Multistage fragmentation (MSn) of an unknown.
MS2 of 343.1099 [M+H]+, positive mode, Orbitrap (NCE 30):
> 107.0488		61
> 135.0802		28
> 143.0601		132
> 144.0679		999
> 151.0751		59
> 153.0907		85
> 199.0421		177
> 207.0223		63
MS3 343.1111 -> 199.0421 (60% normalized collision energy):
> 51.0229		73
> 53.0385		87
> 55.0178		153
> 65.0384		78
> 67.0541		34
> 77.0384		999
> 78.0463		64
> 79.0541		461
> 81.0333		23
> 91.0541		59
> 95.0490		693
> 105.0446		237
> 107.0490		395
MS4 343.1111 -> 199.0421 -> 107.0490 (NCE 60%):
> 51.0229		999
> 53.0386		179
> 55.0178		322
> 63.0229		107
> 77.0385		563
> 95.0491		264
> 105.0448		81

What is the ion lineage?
C18H19N2O3S+ -(C9H8N2)-> C9H11O3S+ -(C2H4O2S)-> C7H7O+
{"formula": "C18H18N2O3S", "smiles": "CCOc1cc(C)ccc1S(=O)(=O)Nc1cccc2cccnc12"}
